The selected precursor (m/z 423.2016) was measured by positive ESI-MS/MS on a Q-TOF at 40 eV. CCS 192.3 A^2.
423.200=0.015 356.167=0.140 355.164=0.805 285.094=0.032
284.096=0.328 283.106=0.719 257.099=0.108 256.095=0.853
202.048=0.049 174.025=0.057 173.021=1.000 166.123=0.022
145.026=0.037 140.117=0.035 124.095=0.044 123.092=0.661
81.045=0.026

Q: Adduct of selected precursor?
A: [M+H]+
Q: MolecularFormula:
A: C21H25F3N4O2
Q: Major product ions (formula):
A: 355.164 C18H22F3N2O2+; 256.095 C13H13F3NO+; 173.021 C8H4F3O+
Q: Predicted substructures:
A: amide; benzene ring; piperidine; pyrazole; trifluoromethyl
Q: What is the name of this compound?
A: N-[2-methyl-3-(1H-pyrazol-1-yl)propyl]-1-[4-(trifluoromethyl)benzoyl]piperidine-4-carboxamide
Q: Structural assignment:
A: CC(CNC(=O)C1CCN(C(=O)c2ccc(C(F)(F)F)cc2)CC1)Cn1cccn1
